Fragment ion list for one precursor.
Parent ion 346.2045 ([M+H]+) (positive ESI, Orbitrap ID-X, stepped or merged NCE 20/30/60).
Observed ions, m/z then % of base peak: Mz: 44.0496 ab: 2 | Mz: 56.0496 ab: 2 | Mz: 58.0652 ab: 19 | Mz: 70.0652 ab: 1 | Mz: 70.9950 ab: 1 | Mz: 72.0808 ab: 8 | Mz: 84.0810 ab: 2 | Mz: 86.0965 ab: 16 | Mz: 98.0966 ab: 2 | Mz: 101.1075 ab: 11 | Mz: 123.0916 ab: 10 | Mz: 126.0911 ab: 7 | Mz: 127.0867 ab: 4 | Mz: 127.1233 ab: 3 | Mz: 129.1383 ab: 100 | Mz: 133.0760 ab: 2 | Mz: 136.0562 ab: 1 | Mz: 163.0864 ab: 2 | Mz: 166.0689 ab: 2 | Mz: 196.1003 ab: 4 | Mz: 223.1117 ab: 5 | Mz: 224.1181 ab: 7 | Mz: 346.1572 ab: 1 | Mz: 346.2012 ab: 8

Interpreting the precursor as [M+H]+ gives M = 346.2045 - 1.0073, i.e. 345.1972 Da.
Filtering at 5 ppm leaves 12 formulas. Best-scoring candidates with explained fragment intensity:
C15H25F2N5O2 -1.2 ppm, 95%
C18H24FN5O +2.1 ppm, 99%
C16H29FN3O2P -2.7 ppm, 93%
C18H27N5S -4.3 ppm, 93%
Going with C18H24FN5O here - most fragments fit it, +2.1 ppm off, RDBE 9.
Breaking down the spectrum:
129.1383 C7H17N2+, loss of C11H8FN3O
123.0916 C7H11N2+, loss of C11H14FN3O
101.1075 C5H13N2+, loss of C13H12FN3O
86.0965 C5H12N+, loss of C13H13FN4O
58.0652 C3H8N+, loss of C15H17FN4O
Here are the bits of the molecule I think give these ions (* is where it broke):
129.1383 *N1CCCN(CC)CC1
101.1075 *N1CCCN(*)CC1
Candidate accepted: CCN1CCCN(C(=O)Nc2cnn(-c3ccccc3F)c2C)CC1, C18H24FN5O.
